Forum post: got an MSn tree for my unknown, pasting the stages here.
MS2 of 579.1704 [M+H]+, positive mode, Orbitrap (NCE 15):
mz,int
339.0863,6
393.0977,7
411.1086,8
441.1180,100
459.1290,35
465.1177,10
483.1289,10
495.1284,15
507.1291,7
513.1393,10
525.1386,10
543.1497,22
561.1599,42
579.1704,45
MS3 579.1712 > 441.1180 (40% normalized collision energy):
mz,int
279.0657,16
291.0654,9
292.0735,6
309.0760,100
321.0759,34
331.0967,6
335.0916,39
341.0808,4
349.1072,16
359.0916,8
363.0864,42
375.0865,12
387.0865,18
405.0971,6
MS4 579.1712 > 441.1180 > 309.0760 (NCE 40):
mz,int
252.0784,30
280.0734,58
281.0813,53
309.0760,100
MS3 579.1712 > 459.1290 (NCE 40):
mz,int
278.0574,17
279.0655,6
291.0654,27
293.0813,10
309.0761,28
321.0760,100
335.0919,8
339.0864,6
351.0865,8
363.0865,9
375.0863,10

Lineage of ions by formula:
C27H31O14+ -(C4H10O5)-> C23H21O9+ -(C5H8O4)-> C18H13O5+
C27H31O14+ -(C4H8O4)-> C23H23O10+
From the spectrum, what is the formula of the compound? C27H30O14
Predicted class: Flavonoids / Flavonoid glycosides
What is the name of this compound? chrisin-6,8-C-glycoside
Which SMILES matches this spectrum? O=c1cc(-c2ccccc2)oc2c(C3OC(CO)C(O)C(O)C3O)c(O)c(C3OC(CO)C(O)C(O)C3O)c(O)c12
